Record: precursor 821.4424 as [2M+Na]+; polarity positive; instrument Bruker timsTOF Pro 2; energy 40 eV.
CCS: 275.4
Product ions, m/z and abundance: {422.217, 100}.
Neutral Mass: 399.2270
Formula: C21H29N5O3
Fragments: 422.217 C21H29N5NaO3+
